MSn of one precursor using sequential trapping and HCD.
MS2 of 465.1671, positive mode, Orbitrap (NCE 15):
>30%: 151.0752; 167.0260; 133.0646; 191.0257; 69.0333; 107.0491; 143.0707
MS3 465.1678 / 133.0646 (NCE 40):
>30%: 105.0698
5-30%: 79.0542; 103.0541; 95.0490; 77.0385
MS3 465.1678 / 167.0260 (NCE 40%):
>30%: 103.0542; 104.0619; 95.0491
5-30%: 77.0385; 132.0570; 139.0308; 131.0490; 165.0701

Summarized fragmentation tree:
C24H30ClO7+, minus C15H21ClO6 gives C9H9O+
C24H30ClO7+, minus C15H22O6 gives C9H8ClO+
adduct	[M+H]+
formula	C24H29ClO7
class	Benzenoids > Benzene and substituted derivatives
smiles	c1cc(OCCOC2CC2)ccc1Cc1cc(C2OC(CO)C(O)C(O)C2O)ccc1Cl
name	Bexagliflozin
